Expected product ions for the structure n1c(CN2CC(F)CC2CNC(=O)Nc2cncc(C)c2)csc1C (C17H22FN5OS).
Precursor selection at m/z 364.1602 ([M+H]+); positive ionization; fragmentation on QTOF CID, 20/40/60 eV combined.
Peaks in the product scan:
70.996 / 53; 80.051 / 21; 107.061 / 21; 112.022 / 288 (C5H6NS+); 135.056 / 999 (C7H7N2O+); 213.086 / 402 (C10H14FN2S+); 230.113 / 485 (C10H17FN3S+); 256.092 / 46 (C11H15FN3OS+); 364.161 / 102 (C17H23FN5OS+)
Collision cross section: 186.3
